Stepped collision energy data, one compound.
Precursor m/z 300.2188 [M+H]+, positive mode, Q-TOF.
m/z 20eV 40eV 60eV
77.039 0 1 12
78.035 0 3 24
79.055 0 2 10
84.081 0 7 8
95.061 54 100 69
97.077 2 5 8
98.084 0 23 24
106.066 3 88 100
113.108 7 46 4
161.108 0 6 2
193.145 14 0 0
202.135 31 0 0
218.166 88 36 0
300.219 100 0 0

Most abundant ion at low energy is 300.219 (C17H26N5+); at high energy it is 106.066 (C7H8N+).
Key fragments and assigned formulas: 218.166 C13H20N3+, 202.135 C12H16N3+, 193.145 C10H17N4+, 113.108 C6H13N2+, 106.066 C7H8N+, 98.084 C5H10N2+, 95.061 C5H7N2+, 78.035 C5H4N+. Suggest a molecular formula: C17H25N5. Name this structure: 2-methyl-1-[(1-methyl-1H-imidazol-2-yl)methyl]-4-[1-(pyridin-3-yl)ethyl]piperazine. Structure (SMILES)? CC1CN(C(C)c2cccnc2)CCN1Cc1nccn1C.
